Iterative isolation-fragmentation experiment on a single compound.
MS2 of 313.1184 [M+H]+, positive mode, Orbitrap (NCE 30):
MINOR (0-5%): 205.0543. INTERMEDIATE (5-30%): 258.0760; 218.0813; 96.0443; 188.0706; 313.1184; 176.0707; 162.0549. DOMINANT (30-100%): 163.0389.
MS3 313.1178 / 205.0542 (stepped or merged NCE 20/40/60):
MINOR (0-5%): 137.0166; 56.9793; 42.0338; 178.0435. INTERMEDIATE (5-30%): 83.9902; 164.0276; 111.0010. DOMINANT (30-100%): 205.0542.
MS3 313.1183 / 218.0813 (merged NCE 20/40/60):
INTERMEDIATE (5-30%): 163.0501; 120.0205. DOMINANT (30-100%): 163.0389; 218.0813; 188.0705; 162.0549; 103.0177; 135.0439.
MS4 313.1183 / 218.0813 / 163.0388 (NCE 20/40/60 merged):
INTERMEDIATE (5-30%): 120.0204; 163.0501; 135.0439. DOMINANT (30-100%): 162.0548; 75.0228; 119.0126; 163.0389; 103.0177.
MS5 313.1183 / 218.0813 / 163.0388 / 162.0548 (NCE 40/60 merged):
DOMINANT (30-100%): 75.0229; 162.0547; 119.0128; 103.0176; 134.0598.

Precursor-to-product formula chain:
C17H17N2O4+, minus C5H5NO gives C12H12NO3+, minus C3H5N gives C9H7O3+
Q: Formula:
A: C17H16N2O4
Q: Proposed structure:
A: c1ccncc1OC1CN(C(=O)c2ccc(C(=O)OC)cc2)C1
